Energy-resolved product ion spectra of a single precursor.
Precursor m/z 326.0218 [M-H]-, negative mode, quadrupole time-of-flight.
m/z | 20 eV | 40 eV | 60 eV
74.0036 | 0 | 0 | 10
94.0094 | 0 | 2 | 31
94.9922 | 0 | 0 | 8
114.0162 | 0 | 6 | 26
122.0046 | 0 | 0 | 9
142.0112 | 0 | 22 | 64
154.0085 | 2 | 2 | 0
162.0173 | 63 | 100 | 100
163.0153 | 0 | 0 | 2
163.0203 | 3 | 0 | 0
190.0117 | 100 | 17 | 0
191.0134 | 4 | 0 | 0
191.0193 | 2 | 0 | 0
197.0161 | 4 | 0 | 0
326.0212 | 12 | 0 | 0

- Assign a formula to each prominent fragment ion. 162.0173 C6H3F3NO-, 142.0112 C6H2F2NO-, 114.0162 C5H2F2N-, 74.0036 C5N-
- Composition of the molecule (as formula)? C13H8F3N3O2S
- Structural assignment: O=c1c(C(F)(F)F)cccn1Cc1nc(-c2ccsc2)no1
